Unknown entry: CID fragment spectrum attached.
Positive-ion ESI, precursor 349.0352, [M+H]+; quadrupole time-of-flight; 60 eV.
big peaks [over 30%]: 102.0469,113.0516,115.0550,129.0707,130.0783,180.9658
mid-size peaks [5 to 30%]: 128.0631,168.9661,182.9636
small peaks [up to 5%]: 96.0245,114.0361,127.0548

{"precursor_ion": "C16H15BrFN2O+", "fragments": "127.0548 C10H7+; 113.0516 C5H6FN2+; 96.0245 C5H3FN+", "formula": "C16H14BrFN2O", "smiles": "O=C(Nc1ccncc1F)C1(c2ccc(Br)cc2)CCC1"}
